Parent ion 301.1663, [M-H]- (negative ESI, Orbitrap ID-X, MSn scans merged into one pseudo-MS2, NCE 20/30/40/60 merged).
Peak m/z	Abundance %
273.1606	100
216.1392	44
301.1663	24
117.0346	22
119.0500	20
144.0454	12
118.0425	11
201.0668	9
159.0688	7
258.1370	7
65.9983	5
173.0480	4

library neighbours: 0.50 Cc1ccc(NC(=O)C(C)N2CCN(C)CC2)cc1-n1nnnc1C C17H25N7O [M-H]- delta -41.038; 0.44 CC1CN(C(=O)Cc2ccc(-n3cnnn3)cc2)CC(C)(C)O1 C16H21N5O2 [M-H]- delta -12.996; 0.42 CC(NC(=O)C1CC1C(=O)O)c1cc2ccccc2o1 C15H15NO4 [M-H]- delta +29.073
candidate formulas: C11H23ClN8 (+0.5 ppm), C16H30OS2 (-0.8 ppm), C11H22F4N4O (+2.0 ppm), C15H26O6 (+2.1 ppm), C16H22N4O2 (-2.3 ppm); 9 CHNOPSFCl formulas within 5 ppm
formula: C16H22N4O2
fragments: 144.0454 C9H6NO-, 119.0500 C8H7O-, 117.0346 C8H5O-
smiles: CC(c1cccc(O)c1)N(C)C(=O)c1cn(C(C)(C)C)nn1
